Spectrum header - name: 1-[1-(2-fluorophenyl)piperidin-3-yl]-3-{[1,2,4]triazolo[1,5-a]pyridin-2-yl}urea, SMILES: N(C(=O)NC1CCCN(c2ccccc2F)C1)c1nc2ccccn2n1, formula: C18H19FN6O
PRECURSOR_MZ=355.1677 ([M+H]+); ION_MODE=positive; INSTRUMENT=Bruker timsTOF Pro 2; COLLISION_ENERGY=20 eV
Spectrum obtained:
peak 161.0462 1000 <C7H5N4O+>; peak 178.1035 527 <C11H13FN+>; peak 195.1297 928 <C11H16FN2+>; peak 355.1686 607 <C18H20FN6O+>
Collision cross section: 183.4
